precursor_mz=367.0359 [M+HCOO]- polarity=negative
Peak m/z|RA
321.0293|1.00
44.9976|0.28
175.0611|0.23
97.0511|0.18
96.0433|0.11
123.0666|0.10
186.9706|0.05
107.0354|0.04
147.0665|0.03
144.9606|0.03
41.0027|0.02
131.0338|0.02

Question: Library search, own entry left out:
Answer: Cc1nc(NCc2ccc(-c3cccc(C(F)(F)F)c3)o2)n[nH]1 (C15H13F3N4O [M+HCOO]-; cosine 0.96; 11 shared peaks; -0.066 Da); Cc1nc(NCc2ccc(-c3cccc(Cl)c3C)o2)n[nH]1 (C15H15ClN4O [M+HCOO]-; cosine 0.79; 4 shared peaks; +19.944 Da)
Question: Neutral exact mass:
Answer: 322.0388
Question: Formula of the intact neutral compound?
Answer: C14H12Cl2N4O
Question: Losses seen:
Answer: CH2O2 (formic acid from the adduct) to 321.0293
Question: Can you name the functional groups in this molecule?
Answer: benzene ring; furan; aryl chloride
Question: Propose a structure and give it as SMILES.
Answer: Cc1nc(NCc2ccc(-c3cc(Cl)cc(Cl)c3)o2)n[nH]1
Question: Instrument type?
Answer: Orbitrap ID-X
Question: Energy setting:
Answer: stepped or merged NCE 15/20/60
